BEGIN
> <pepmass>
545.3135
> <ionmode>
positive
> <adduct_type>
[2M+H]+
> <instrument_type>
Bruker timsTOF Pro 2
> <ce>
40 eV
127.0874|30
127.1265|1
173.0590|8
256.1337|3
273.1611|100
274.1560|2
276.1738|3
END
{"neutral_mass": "272.1525", "formula": "C16H20N2O2", "fragments": "273.1611 C16H21N2O2+; 173.0590 C11H9O2+; 127.0874 C6H11N2O+", "smiles": "Cc1c(C(=O)N2CCC(CN)C2)oc2c(C)cccc12"}
